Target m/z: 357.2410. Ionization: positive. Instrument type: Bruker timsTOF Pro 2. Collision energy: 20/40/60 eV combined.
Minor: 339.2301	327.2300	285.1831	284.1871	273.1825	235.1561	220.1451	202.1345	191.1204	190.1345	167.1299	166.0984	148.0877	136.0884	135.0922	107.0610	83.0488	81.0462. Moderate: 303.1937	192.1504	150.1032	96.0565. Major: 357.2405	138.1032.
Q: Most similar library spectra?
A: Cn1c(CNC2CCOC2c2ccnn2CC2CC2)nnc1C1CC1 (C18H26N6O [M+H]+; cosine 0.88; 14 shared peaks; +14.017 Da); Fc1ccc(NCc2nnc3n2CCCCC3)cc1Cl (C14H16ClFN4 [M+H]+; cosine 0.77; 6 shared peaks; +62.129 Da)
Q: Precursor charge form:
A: [M+H]+
Q: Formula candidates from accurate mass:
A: C16H29FN6O2 (+0.3 ppm), C18H33ClN4O (-1.6 ppm), C19H28N6O (+3.5 ppm), C14H34FN4O3P (-4.3 ppm), C13H33FN6O2S (-9.1 ppm); 26 CHNOPSFCl formulas within 10 ppm
Q: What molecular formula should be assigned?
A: C19H28N6O
Q: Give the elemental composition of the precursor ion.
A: C19H29N6O+
Q: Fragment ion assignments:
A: 303.1937 C15H23N6O+, 192.1504 C11H18N3+, 150.1032 C8H12N3+, 138.1032 C7H12N3+, 96.0565 C4H6N3+
Q: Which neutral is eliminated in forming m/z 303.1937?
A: C4H6
Q: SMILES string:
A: c1cc(C2OCCC2NCc2nnc3n2CCCCC3)n(CC2CC2)n1
